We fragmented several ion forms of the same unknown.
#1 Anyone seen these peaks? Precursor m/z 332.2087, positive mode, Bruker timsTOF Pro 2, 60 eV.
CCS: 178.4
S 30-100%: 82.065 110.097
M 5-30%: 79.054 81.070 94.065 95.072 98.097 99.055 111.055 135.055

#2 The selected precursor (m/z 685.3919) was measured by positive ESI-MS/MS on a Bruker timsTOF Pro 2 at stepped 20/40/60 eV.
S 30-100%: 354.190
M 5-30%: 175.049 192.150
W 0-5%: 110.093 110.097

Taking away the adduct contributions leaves 331.2014 from 332.2087 as [M+H]+; 331.2013 from 685.3919 as [2M+Na]+.
Give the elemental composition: C17H25N5O2. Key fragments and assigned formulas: from the [M+H]+ precursor, 111.055 C5H7N2O+; 110.097 C7H12N+; 99.055 C4H7N2O+; 98.097 C6H12N+; 82.065 C5H8N+. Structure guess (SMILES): Cc1cnn(CC2CCCCN2CCC(=O)Nc2cc(C)on2)c1.
